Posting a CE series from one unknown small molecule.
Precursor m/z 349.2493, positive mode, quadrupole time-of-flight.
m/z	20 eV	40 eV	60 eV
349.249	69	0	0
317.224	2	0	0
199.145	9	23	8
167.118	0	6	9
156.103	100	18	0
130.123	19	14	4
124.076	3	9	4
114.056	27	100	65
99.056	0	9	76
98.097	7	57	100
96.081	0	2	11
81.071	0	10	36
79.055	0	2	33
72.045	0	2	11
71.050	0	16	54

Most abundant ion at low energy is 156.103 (C8H14NO2+); at high energy it is 98.097 (C6H12N+).
1. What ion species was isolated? [M+H]+
2. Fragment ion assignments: 199.145 C10H19N2O2+; 156.103 C8H14NO2+; 130.123 C7H16NO+; 114.056 C5H8NO2+; 99.056 C4H7N2O+; 98.097 C6H12N+; 96.081 C6H10N+; 81.071 C6H9+
3. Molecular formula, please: C20H32N2O3
4. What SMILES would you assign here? COC1CCN(C(=O)NCCOc2ccc(C(C)(C)C)cc2)C(C)C1
